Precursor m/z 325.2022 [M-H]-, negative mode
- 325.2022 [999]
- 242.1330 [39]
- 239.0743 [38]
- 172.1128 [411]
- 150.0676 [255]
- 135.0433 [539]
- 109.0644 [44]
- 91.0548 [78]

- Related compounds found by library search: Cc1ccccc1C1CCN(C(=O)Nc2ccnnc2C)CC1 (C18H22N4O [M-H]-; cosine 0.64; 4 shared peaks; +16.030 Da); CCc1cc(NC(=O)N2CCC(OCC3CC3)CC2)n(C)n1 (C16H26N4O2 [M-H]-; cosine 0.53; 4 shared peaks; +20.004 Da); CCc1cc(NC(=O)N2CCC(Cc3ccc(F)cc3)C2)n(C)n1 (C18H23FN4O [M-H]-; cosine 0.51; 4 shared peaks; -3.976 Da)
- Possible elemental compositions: C18H30O5 (+0.5 ppm), C16H32F2O2S (+1.1 ppm), C19H26N4O (-3.6 ppm), C18H31ClN2O (-9.2 ppm); 22 CHNOPSFCl formulas within 10 ppm
- What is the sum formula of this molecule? C19H26N4O
- Product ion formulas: 172.1128 C12H14N-; 150.0676 C7H8N3O-; 135.0433 C6H5N3O-
- Annotated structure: CCc1cc(NC(=O)N2CCC(c3ccccc3C)CC2)n(C)n1
- MS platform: Bruker timsTOF Pro 2
- Energy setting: 40 eV
- Collision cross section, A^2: 203.2
